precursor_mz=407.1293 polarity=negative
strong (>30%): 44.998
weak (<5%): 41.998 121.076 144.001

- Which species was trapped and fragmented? [M+HCOO]-
- Monoisotopic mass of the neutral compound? 362.1310
- Suggest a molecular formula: C18H20ClFN4O
- Instrument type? Orbitrap ID-X
- Collision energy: NCE 60%
